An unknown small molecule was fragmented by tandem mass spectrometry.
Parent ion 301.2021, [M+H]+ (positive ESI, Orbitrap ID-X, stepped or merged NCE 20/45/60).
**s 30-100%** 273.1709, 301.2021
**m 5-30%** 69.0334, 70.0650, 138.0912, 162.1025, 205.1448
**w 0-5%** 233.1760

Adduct [M+H]+ -> M = 301.2021 - 1.0073 = 300.1948 Da
There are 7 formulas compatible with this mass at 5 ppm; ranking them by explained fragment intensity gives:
C17H24N4O -0.6 ppm, 100%
C14H25FN4O2 -4.4 ppm, 71%
C12H24F4N4 +3.7 ppm, 49%
C16H28O5 +3.8 ppm, 49%
Result: C17H24N4O explains the most MS/MS signal at -0.6 ppm, RDBE 8.
Main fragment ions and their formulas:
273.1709 C15H21N4O+, loss of ethylene (C2H4)
205.1448 C11H17N4+, loss of C6H8O
162.1025 C9H12N3+, loss of C8H13NO
138.0912 C8H12NO+, loss of C9H13N3
70.0650 C4H8N+, loss of C13H17N3O
Assign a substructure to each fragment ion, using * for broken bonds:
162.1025 *N(*)c1cc(C2CCC2)nc(C)n1
138.0912 *CCN(CC*)C(=O)C1CC1
Solution: 4-cyclobutyl-6-(4-cyclopropanecarbonylpiperazin-1-yl)-2-methylpyrimidine (C17H24N4O), SMILES Cc1nc(C2CCC2)cc(N2CCN(C(=O)C3CC3)CC2)n1.
